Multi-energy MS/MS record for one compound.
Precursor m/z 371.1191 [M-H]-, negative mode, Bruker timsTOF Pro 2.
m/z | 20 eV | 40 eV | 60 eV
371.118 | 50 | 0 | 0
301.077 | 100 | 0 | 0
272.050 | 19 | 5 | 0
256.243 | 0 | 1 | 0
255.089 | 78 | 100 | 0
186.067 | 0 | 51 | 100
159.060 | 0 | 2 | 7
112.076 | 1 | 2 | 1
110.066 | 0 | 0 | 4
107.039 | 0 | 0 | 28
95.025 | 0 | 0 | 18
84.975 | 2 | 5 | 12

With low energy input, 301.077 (C14H13N4O2S-) is the prominent product ion; with high energy input, 186.067 (C10H8N3O-) is.
Q: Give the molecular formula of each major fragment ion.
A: 301.077 C14H13N4O2S-; 272.050 C13H10N3O2S-; 255.089 C13H11N4O2-; 186.067 C10H8N3O-; 95.025 C4H3N2O-; 84.975 C3HOS-
Q: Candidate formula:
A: C18H20N4O3S
Q: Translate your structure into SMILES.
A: CCCC(=O)N1CSCC1C(=O)Nc1ccc(Oc2ncccn2)cc1
Q: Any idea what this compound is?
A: 3-butanoyl-N-[4-(pyrimidin-2-yloxy)phenyl]-1,3-thiazolidine-4-carboxamide
